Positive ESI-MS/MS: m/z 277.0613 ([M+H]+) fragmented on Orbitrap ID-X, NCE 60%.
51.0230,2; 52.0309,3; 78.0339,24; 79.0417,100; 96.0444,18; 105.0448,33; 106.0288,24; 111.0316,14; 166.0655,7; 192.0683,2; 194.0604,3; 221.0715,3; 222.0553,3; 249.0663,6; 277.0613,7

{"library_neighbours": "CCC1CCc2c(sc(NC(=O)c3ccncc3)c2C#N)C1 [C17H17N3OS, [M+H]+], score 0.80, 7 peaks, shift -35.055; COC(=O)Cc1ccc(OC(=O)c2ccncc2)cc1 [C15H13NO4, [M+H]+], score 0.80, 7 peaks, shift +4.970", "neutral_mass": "276.0535", "formula": "C16H8N2O3", "fragments": "249.0663 C15H9N2O2+, 221.0715 C14H9N2O+, 79.0417 C5H5N+, 78.0339 C5H4N+", "smiles": "O=C1c2ccccc2C(=O)c2oc(-c3cccnc3)nc21", "name": "SJB3-019A"}
